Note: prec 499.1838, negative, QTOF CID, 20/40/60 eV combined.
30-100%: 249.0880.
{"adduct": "[2M-H]-", "neutral_mass": "250.0954", "formula": "C12H14N2O4", "rdbe": "7"}
